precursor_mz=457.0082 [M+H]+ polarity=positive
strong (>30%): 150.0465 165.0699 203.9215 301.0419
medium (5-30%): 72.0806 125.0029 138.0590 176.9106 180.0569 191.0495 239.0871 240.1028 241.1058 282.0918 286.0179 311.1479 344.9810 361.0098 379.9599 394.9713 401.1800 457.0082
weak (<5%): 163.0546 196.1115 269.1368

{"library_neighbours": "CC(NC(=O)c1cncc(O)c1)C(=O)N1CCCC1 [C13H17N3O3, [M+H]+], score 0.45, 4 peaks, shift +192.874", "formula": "C17H15BrClFN4O3", "fragments": "394.9713 C15H10BrClFN4O+, 203.9215 C6H4BrClN+, 180.0569 C8H7FN3O+", "class": "Organoheterocyclic compounds > Benzimidazoles", "groups": "amide, alcohol, aniline nitrogen, benzene ring, imidazole, aryl fluoride, aryl chloride", "name": "Selumetinib", "smiles": "Cn1cnc2c(F)c(Nc3ccc(Br)cc3Cl)c(C(=O)NOCCO)cc21", "instrument": "Orbitrap ID-X", "collision_energy": "NCE 20/30/60 merged"}
